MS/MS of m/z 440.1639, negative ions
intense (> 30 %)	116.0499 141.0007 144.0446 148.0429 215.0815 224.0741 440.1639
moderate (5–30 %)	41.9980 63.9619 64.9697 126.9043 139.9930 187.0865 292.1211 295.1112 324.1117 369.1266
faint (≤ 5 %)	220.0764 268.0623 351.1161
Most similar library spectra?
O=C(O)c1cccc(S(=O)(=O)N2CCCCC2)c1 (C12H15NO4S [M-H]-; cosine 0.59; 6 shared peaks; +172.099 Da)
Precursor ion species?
[M-H]-
Mass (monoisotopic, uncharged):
441.1722
Best-fit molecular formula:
C23H27N3O4S
Annotate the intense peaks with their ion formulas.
224.0741 C11H14NO2S-, 215.0815 C12H11N2O2-, 148.0429 C5H10NO2S-, 141.0007 C6H5O2S-, 116.0499 C8H6N-
Suggested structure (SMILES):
C1c2ccccc2N(C(=O)c2ccc(S(=O)(=O)N3CCCCC3)cc2)C1C(=O)NCC
Instrument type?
Orbitrap ID-X
CE:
NCE 45
